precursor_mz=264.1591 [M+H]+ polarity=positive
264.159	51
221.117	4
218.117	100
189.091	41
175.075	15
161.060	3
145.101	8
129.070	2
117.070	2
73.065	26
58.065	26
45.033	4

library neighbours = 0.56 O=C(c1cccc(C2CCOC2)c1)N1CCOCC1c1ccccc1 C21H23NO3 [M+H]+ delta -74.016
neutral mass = 263.1521
formula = C15H21NO3
fragments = 218.117 C13H16NO2+; 189.091 C12H13O2+; 73.065 C4H9O+
neutral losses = C2H6O (ethanol) to 218.117
smiles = CCOC1CCNC(c2ccc(C(=O)OC)cc2)C1
instrument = Orbitrap ID-X
collision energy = NCE 20
